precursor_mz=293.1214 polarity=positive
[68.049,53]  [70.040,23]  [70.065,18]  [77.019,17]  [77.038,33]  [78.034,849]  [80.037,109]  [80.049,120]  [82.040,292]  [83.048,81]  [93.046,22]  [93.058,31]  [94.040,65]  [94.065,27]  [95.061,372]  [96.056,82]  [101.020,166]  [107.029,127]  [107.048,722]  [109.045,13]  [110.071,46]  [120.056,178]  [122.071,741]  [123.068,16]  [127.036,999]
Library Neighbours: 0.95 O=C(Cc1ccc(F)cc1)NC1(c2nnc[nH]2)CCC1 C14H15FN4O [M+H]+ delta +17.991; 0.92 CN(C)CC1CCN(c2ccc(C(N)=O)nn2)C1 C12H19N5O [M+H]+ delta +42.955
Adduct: [M+H]+
Neutral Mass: 292.1136
Formula: C14H14F2N4O
Precursor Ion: C14H15F2N4O+
Fragments: 127.036 C7H5F2+; 122.071 C6H8N3+; 107.029 C7H4F+; 96.056 C4H6N3+; 82.040 C3H4N3+; 80.049 C5H6N+; 80.037 C4H4N2+; 78.034 C5H4N+
Smiles: O=C(Cc1cccc(F)c1F)NC1(c2nnc[nH]2)CCC1
Instrument: Bruker timsTOF Pro 2
Collision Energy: 60 eV
Ccs: 164.1
